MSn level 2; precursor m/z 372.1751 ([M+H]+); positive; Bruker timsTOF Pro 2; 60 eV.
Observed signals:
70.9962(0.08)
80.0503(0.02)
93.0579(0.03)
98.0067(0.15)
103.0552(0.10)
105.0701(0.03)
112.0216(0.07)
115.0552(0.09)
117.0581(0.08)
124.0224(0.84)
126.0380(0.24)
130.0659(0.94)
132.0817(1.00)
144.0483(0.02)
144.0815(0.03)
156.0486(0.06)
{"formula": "C20H25N3O2S", "smiles": "COCCc1ncc(CN2Cc3ccccc3CC2C(=O)NC2CC2)s1"}
